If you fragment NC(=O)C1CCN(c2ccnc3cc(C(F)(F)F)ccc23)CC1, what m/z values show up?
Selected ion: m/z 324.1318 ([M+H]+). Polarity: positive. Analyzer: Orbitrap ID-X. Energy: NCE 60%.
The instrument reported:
Mass = 324.1315; 307.1052; 279.1103; 239.0790; 225.0634; 213.0634; 198.0524; 112.0755; 82.0649; 69.0697; 67.0541; 55.0542
abundance = 92; 21; 32; 12; 56; 100; 36; 75; 9; 68; 16; 8
